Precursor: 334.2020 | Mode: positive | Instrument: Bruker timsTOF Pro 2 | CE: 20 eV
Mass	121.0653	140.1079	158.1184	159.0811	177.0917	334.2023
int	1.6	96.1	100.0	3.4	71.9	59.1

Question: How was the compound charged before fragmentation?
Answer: [M+H]+
Question: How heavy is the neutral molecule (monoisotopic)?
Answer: 333.1940
Question: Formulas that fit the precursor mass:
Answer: C19H27NO4 (+2.1 ppm), C14H28ClN5O2 (+4.7 ppm), C20H28FNS (+6.2 ppm), C16H31NO4S (-8.0 ppm), C14H25F2N5O2 (-8.7 ppm); 20 CHNOPSFCl formulas within 10 ppm
Question: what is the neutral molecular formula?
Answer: C19H27NO4
Question: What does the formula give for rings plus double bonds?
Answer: 7
Question: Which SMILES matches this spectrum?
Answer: C(CC1CCCCN1C(=O)CCCc1ccc(OC)cc1)C(=O)O
